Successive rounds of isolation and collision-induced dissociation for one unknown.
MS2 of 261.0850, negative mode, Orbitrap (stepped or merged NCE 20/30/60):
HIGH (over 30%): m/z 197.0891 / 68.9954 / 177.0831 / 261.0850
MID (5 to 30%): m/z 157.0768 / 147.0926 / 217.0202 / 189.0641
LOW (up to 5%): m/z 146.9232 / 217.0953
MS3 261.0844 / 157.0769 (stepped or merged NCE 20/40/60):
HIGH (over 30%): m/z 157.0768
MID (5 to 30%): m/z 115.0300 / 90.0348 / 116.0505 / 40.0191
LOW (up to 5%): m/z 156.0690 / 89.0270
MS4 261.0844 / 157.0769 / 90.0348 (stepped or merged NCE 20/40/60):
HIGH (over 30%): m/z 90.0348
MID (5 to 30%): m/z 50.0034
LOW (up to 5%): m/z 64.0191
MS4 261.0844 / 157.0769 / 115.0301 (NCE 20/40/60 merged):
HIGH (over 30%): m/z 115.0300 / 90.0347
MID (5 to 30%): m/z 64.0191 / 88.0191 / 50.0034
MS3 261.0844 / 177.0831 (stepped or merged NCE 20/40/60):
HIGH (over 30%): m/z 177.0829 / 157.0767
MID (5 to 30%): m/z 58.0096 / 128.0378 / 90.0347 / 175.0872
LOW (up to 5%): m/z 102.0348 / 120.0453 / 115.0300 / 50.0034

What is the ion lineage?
C11H12F3N2O2-, minus CH3F3O2 gives C10H9N2-, minus C4H5N gives C6H4N-
C11H12F3N2O2-, minus CH3F3O2 gives C10H9N2-, minus C3H6 gives C7H3N2-
C11H12F3N2O2-, minus CH2F2O2 gives C10H10FN2-
adduct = [M-H]-
formula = C11H13F3N2O2
smiles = CCC(C(=O)O)n1nc(C(F)(F)F)c2c1CCC2
